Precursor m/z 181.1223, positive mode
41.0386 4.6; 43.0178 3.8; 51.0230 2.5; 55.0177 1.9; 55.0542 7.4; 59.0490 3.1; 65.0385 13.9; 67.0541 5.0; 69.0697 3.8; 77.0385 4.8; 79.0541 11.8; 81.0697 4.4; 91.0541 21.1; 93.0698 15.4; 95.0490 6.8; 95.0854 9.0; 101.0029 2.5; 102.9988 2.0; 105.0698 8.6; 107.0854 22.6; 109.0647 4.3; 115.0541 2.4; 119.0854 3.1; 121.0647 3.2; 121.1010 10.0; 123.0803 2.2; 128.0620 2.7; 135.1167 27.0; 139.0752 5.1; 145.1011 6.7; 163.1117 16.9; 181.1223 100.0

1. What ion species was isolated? [M+H]+
2. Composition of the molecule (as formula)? C11H16O2
3. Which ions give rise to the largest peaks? 135.1167 C10H15+, 107.0854 C8H11+, 91.0541 C7H7+
4. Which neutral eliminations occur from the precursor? CH2O2 (formic acid (or H2O + CO)) to 135.1167
5. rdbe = 4
6. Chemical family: Organoheterocyclic compounds / Benzofurans
7. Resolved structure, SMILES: CC1(C)CCCC2(C)OC(=O)C=C12
8. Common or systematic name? Dihydroactinidiolide
9. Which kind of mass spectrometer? Orbitrap ID-X, MSn scans merged into one pseudo-MS2
10. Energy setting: stepped or merged NCE 20/30/40/60
